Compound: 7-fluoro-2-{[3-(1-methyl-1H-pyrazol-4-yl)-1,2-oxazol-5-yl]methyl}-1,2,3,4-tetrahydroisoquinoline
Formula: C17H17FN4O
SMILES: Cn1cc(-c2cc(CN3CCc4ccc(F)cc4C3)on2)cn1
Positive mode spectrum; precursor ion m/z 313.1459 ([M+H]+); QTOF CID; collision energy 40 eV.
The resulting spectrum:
115.055(4) / 117.071(2) / 123.061(4) C8H8F+ / 134.072(3) / 135.061(14) C9H8F+ / 137.077(5) C9H10F+ / 148.057(2) C9H7FN+ / 149.064(5) C9H8FN+ / 162.071(8) C10H9FN+ / 164.088(100) C10H11FN+
CCS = 180.6
